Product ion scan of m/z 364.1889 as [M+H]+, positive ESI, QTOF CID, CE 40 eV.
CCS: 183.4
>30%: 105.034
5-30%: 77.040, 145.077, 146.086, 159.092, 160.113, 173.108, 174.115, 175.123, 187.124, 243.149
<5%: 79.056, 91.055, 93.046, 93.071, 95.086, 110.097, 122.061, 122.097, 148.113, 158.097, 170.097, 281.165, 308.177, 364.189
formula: C19H21N7O
smiles: C1CC2CN(c3ccc4nnnn4n3)CC2(CNC(=O)c2ccccc2)C1
